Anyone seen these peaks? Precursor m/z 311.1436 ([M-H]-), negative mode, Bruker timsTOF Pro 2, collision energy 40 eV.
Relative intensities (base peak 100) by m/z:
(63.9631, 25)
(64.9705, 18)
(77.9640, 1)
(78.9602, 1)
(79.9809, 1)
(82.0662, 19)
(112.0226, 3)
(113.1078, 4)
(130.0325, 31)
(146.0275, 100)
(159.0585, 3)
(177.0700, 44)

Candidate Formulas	C15H24N2O3S (+0.4 ppm), C8H24N8OS2 (-1.8 ppm), C10H19F3N6O2 (-4.1 ppm), C12H23ClF2N4O (-6.3 ppm); 35 CHNOPSFCl formulas within 10 ppm
Formula	C15H24N2O3S
Precursor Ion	C15H23N2O3S-
Fragments	177.0700 C6H13N2O2S-, 146.0275 C5H8NO2S-, 130.0325 C5H8NOS-
Rdbe	5
Smiles	COCc1ccccc1CS(=O)(=O)NC1(CN)CCCC1
